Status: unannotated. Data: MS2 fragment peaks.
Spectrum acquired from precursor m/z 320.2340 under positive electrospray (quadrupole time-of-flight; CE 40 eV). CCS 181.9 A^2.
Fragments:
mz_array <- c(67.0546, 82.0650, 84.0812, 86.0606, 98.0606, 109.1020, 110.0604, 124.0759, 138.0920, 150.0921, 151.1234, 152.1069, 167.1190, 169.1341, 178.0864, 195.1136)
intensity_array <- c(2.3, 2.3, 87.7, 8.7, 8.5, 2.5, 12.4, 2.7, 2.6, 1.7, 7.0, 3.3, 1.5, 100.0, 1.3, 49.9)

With [M+H]+ as the ion type, we get M = 320.2340 - 1.0073 = 319.2267.
For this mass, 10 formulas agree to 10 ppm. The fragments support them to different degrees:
C15H30FN3O3 -1.2 ppm, 72%
C18H29N3O2 +2.3 ppm, 100%
C11H26FN9O +7.2 ppm, 82%
Formula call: C18H29N3O2 | +2.3 ppm | RDBE 6
MS2 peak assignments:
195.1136 C10H15N2O2+, loss of C8H15N
169.1341 C9H17N2O+, loss of C9H13NO
110.0604 C6H8NO+, loss of C12H22N2O
86.0606 C4H8NO+, loss of C14H22N2O
84.0812 C5H10N+, loss of C13H20N2O2; tetrahydropyridinium (piperidine type)
Everything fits N-({bicyclo[2.2.1]heptan-2-yl}methyl)-3-(2-oxopyrrolidin-1-yl)piperidine-1-carboxamide, C18H29N3O2, SMILES O=C1CCCN1C1CCCN(C(=O)NCC2CC3CCC2C3)C1.
